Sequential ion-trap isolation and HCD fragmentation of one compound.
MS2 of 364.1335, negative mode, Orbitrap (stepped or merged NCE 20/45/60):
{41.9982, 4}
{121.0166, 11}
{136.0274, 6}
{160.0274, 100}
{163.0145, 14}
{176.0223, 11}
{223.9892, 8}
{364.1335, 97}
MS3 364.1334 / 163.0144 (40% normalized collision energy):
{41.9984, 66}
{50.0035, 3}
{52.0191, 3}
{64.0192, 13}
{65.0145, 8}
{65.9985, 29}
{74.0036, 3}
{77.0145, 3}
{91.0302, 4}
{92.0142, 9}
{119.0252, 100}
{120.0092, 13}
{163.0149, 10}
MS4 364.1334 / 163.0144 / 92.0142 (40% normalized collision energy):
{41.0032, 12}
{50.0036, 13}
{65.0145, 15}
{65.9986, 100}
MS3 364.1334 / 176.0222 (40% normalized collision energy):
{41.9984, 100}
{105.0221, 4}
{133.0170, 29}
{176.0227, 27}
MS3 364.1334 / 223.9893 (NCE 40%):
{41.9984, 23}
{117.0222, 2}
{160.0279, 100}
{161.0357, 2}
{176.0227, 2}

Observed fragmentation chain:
C17H22N3O4S-, minus C9H18N gives C8H4N2O4S-
1. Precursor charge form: [M-H]-
2. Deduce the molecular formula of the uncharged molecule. C17H23N3O4S
3. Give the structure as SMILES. CC(C1CCCCC1)N(C)S(=O)(=O)c1ccc2[nH]c(=O)[nH]c(=O)c2c1
4. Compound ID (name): N-(1-cyclohexylethyl)-N-methyl-2,4-dioxo-1,2,3,4-tetrahydroquinazoline-6-sulfonamide
